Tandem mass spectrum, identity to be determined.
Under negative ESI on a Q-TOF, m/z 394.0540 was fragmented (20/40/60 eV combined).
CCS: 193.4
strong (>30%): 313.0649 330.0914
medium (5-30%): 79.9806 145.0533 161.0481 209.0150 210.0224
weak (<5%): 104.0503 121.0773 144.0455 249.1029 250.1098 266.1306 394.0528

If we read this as [M-H]-, the neutral should be 394.0540 + 1.0073 = 395.0613 Da.
Tolerance 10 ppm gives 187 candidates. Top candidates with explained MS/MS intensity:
C16H17N3O5S2 +0.8 ppm, 100%
C10H23Cl2N5O3S2 -1.7 ppm, 99%
C18H14N5O2PS +1.8 ppm, 99%
C16H17N3O5S2 accounts for the largest share of fragment intensity and is selected (+0.8 ppm, RDBE 10).
Formulas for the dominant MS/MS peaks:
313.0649 C16H13N2O3S-, loss of H3NO2S
210.0224 C9H8NO3S-, loss of C7H8N2O2S
209.0150 C9H7NO3S-, loss of C7H9N2O2S
145.0533 C9H7NO-, loss of C7H9N2O4S2
79.9806 H2NO2S-, loss of C16H14N2O3S
Substructures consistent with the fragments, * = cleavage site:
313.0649 *Cc1ccc(NS(=O)(=O)c2ccc3c(c2)CCC(=O)N3)cc1
210.0224 *S(=O)(=O)c1ccc2c(c1)CCC(=O)N2
209.0150 *S(=O)(=O)c1ccc2c(c1)CCC(=O)N2
145.0533 *c1ccc2c(c1)CCC(=O)N2
Note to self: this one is NS(=O)(=O)Cc1ccc(NS(=O)(=O)c2ccc3c(c2)CCC(=O)N3)cc1, C16H17N3O5S2.
